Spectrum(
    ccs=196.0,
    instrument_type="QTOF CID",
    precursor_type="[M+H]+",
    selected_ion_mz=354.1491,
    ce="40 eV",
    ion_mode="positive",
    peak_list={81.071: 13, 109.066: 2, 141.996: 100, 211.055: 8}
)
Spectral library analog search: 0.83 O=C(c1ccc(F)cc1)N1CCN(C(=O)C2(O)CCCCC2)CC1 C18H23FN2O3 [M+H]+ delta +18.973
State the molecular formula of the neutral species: C16H23N3O4S
Formula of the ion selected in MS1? C16H24N3O4S+
Seeing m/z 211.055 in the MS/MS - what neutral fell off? C7H13NO2
Detected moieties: amide; alcohol; methoxy
Structure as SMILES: COc1cc(C(=O)NC2CC(NC(=O)C3CCCCC3O)C2)sn1
